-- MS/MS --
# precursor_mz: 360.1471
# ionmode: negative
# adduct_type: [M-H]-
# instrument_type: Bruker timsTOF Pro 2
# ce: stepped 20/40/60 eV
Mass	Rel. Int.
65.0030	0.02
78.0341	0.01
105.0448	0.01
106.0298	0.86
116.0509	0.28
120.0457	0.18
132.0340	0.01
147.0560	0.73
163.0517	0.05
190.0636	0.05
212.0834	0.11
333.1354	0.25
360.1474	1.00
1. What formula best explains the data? C20H19N5O2
2. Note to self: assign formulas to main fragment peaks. 212.0834 C12H10N3O-, 163.0517 C8H7N2O2-, 147.0560 C8H7N2O-
3. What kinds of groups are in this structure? amide, benzene ring, pyridine, pyrazole
4. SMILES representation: Cc1cc(C(=O)NCCc2ccn(-c3ccccc3)n2)c2c(C)noc2n1
5. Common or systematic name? 3,6-dimethyl-N-[2-(1-phenyl-1H-pyrazol-3-yl)ethyl]-[1,2]oxazolo[5,4-b]pyridine-4-carboxamide
